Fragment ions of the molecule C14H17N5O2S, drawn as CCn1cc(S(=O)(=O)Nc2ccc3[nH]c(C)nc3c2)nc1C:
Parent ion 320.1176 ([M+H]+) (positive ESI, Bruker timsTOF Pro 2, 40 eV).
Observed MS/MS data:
{111.093, 4};{120.069, 5};{121.076, 12};{142.124, 3};{146.072, 8};{147.080, 100};{164.082, 9};{185.129, 11}
Collision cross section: 181.9
